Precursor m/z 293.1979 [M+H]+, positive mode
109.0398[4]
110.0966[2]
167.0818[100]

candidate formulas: C8H24N10S (0.0 ppm), C15H24N4O2 (+2.4 ppm), C13H29N2O3P (-3.3 ppm); 6 CHNOPSFCl formulas within 5 ppm
formula: C15H24N4O2
smiles: COCCn1ncc(C(=O)N2CC3CCCC3(N)C2)c1C
instrument: Orbitrap ID-X
collision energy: 30% (normalized)
